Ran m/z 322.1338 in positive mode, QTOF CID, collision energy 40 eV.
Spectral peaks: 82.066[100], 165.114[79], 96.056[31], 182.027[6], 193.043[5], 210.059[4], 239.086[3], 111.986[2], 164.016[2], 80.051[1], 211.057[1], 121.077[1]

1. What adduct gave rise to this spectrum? [M+H]+
2. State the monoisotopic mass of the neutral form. 321.1259
3. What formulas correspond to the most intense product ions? 193.043 C9H9N2OS+; 182.027 C8H8NO2S+; 165.114 C8H13N4+; 96.056 C4H6N3+; 82.066 C5H8N+
4. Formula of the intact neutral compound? C14H19N5O2S
5. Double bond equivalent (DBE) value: 8
6. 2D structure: CCOC(=O)c1csc(C2CCCN2Cc2ncnn2C)n1
